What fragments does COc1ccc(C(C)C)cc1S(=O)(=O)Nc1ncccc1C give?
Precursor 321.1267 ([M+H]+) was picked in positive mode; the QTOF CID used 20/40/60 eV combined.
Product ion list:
**30-100%** 213.058 / 321.127
**5-30%** 77.039 / 80.051 / 91.055 / 107.053 / 108.068 / 119.086 / 149.097 / 165.092
**0-5%** 79.055 / 81.058 / 93.071 / 103.055 / 105.070 / 117.070 / 121.102 / 135.081 / 147.092 / 198.079
CCS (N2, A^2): 173.9
